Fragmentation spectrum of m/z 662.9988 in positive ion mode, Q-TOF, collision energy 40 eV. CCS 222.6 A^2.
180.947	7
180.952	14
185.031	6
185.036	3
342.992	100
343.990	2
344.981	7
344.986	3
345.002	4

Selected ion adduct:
[2M+Na]+
Give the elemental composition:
C12H8N4O3S2
SMILES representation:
n1c(-c2ccc3c(c2)OCO3)noc1CSc1nncs1
